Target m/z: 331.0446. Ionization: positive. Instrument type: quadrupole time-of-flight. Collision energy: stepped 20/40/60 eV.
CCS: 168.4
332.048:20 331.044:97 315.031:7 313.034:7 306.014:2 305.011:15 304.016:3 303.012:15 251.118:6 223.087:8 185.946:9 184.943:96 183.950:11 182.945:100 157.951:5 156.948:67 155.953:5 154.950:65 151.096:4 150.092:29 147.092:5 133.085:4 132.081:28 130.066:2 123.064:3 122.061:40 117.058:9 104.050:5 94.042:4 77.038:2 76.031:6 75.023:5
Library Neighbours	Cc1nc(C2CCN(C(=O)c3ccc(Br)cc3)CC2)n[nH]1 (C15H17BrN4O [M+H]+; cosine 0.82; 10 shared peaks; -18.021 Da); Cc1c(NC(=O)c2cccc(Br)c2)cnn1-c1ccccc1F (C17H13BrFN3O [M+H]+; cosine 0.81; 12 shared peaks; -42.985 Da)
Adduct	[M+H]+
Formula	C16H15BrN2O
Smiles	c12cc(NC(=O)c3ccccc3Br)ccc1CCCN2
